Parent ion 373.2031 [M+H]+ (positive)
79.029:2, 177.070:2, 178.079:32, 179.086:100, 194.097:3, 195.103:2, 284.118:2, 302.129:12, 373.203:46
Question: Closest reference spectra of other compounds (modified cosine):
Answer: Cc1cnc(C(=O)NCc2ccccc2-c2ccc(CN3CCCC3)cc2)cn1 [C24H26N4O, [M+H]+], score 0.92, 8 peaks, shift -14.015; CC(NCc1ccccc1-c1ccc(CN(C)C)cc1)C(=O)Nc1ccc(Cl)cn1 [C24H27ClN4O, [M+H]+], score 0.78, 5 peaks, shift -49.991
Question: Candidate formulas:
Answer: C12H27ClF2N8O (-1.7 ppm), C23H24N4O (+2.2 ppm), C13H22F2N10O (+3.3 ppm), C14H30ClFN4O4 (+5.0 ppm); 59 CHNOPSFCl formulas within 10 ppm
Question: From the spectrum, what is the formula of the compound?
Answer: C23H24N4O
Question: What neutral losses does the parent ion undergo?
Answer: C4H9N (pyrrolidine) to 302.129
Question: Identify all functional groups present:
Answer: amide, tertiary amine, benzene ring, pyrrolidine
Question: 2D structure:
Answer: O=C(NCc1ccccc1-c1ccc(CN2CCCC2)cc1)c1cnccn1
Question: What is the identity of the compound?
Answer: N-({4'-[(pyrrolidin-1-yl)methyl]-[1,1'-biphenyl]-2-yl}methyl)pyrazine-2-carboxamide
Question: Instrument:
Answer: Bruker timsTOF Pro 2
Question: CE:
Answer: 20/40/60 eV combined
Question: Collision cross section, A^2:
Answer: 185.6
